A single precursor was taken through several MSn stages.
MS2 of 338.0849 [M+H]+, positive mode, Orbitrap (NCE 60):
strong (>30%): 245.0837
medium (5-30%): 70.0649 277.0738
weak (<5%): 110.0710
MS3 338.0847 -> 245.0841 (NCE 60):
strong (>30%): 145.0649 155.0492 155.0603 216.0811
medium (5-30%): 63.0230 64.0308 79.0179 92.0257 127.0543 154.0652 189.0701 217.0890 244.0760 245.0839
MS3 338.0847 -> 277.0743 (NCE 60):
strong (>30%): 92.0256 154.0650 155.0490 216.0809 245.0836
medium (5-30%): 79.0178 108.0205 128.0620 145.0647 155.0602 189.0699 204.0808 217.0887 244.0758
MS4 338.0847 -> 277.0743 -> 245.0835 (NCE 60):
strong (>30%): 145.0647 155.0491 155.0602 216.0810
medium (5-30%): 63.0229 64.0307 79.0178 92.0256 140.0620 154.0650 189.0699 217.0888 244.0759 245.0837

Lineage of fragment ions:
C19H16NO3S+ -(C2H5O2S)-> C17H11NO+
Formula	C19H15NO3S
Smiles	CCS(=O)(=O)c1ccc2oc(-c3ccc4ccccc4c3)nc2c1
Name	Ezutromid
